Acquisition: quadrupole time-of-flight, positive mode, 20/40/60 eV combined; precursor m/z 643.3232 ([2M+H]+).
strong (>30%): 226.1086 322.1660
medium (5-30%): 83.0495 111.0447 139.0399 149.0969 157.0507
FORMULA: C17H23NO5
FRAGMENTS: 322.1660 C17H24NO5+; 226.1086 C11H16NO4+; 157.0507 C7H9O4+; 149.0969 C10H13O+; 139.0399 C7H7O3+; 111.0447 C6H7O2+; 83.0495 C5H7O+
RDBE: 7
SMILES: CCc1ccc(C2CCCN2C(=O)C2=CC(O)C(O)C(O)C2)o1
